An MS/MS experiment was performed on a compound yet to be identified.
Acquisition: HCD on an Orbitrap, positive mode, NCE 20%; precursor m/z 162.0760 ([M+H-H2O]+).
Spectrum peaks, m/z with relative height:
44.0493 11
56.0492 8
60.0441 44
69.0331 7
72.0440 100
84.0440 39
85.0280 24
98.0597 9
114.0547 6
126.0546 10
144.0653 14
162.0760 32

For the [M+H-H2O]+ case the neutral comes to 162.0760 + 17.0033 = 179.0793 Da.
The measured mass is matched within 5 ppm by C6H13NO5 alone (-0.5 ppm, RDBE 1).
Going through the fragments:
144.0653 C6H10NO3+, loss of water (H2O)
126.0546 C6H8NO2+, loss of two waters (H4O2)
85.0280 C4H5O2+, loss of C2H7NO2
84.0440 C4H6NO+, loss of C2H6O3
72.0440 C3H6NO+, loss of C3H6O3
60.0441 C2H6NO+, loss of C4H6O3
44.0493 C2H6N+, loss of C4H6O4
Which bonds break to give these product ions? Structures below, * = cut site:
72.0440 *C(*)C(N)C=O
60.0441 *C(N)C=O
The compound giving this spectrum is (2R,3R,4S,5R)-2-amino-3,4,5,6-tetrahydroxyhexanal, C6H13NO5, SMILES NC(C=O)C(O)C(O)C(O)CO.
Class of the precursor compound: Organooxygen compounds / Carbohydrates and carbohydrate conjugates
